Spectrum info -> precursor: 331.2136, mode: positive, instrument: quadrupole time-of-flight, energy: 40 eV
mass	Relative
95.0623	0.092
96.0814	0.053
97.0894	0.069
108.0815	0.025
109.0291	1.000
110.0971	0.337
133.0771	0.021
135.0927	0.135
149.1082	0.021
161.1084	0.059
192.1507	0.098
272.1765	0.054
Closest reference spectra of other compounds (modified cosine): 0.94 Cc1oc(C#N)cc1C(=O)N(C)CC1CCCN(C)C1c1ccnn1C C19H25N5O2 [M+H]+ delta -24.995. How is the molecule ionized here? [M+H]+. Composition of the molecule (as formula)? C18H26N4O2. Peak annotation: 135.0927 C8H11N2+; 110.0971 C7H12N+; 109.0291 C6H5O2+. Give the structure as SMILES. Cc1cc(C(=O)N(C)CC2CCCN(C)C2c2ccnn2C)co1.
